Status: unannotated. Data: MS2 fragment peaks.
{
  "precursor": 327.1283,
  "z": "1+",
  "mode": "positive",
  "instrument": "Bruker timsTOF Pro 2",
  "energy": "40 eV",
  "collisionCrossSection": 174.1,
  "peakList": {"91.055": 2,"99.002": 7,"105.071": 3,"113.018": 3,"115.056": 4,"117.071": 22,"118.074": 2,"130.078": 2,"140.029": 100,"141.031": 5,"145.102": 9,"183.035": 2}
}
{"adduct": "[M+H]+", "neutral_mass": "326.1201", "precursor_ion": "C17H19N4OS+", "fragments": "145.102 C11H13+; 140.029 C5H6N3S+; 117.071 C9H9+", "formula": "C17H18N4OS", "rdbe": "11", "groups": "nitrile; urea; benzene ring", "smiles": "Cc1ccccc1C1(NC(=O)Nc2snc(C)c2C#N)CCC1"}
